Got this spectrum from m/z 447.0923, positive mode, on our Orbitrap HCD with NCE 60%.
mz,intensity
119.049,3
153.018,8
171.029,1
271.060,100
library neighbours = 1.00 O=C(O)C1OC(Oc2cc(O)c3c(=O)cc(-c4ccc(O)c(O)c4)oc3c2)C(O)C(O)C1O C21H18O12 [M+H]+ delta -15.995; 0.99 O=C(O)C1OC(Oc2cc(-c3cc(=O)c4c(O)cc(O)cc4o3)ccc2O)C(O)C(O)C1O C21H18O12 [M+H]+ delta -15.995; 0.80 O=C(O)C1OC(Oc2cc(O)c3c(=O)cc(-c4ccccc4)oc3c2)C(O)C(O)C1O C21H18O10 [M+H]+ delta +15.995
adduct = [M+H]+
candidate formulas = C21H18O11 (+0.3 ppm), C26H20ClO3P (+2.6 ppm), C28H12F2N2O2 (-3.7 ppm), C19H14F3N6O2P (-4.0 ppm), C23H18N4O2S2 (-4.7 ppm); 183 CHNOPSFCl formulas within 5 ppm
formula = C21H18O11
fragments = 271.060 C15H11O5+; 153.018 C7H5O4+; 119.049 C8H7O+
class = Flavonoids / Flavonoid glycosides
np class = Shikimates and Phenylpropanoids > Flavonoids
smiles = C1(Oc2cc(O)c3c(=O)cc(-c4ccc(O)cc4)oc3c2)OC(C(=O)O)C(O)C(O)C1O
name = apigenin-7-O-glucuronide
reported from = Tanacetum parthenium, Scutellaria baicalensis, Scutellaria albida and 60 more
